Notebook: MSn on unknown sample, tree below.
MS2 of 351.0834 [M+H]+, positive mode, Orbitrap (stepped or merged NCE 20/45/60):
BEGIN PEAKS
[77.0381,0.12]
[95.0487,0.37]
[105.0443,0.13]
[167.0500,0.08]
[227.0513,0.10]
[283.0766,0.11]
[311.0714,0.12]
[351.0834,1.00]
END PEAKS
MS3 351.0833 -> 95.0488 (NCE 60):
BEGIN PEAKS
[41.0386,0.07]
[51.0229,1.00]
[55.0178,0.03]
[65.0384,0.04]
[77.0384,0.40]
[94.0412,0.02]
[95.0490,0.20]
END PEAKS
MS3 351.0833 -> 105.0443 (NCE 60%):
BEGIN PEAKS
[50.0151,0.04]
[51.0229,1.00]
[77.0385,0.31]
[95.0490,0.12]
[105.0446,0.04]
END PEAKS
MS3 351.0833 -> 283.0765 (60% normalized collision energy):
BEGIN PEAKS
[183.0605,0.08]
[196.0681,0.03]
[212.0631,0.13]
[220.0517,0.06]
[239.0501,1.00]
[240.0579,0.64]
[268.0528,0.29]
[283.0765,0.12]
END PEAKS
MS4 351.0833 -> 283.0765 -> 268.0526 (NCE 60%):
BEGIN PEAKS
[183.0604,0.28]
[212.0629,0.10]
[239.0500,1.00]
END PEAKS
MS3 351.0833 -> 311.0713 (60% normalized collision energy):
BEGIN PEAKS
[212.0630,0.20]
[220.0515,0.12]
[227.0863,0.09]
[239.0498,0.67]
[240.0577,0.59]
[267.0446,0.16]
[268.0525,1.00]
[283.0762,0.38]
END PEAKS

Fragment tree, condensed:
C18H14F3O4+ -(C12H7F3O3)-> C6H7O+
C18H14F3O4+ -(CH2F2O)-> C17H12FO3+ -(CH3)-> C16H9FO3+
C18H14F3O4+ -(F2H2)-> C18H12FO4+
Q: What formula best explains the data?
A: C18H13F3O4
Q: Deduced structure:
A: COc1cc(C)c2c(=O)c(Oc3ccccc3)c(C(F)(F)F)oc2c1
